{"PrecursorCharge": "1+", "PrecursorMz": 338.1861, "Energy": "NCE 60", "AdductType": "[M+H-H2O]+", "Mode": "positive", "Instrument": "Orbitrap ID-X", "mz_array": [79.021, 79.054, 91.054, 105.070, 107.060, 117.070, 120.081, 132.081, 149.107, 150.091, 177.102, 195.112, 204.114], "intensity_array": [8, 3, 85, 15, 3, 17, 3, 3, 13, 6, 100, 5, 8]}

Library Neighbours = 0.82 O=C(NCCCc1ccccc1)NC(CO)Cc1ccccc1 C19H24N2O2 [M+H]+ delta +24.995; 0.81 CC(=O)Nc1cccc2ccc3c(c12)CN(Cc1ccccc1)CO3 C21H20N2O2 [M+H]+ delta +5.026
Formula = C20H25N3O3
Precursor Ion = C20H24N3O2+
Rdbe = 10
Smiles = O=C(Cn1nc2c(cc1=O)CCCCC2)NC(CO)Cc1ccccc1
